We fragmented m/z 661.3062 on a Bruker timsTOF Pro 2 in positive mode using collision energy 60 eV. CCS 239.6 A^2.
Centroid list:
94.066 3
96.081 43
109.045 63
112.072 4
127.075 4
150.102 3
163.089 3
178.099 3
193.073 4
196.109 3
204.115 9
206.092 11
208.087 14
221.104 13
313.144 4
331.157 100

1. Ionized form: [2M+H]+
2. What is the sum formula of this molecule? C17H19FN4O2
3. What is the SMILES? O=C(Cc1noc(C23CCC2CNC3)n1)NCc1cccc(F)c1
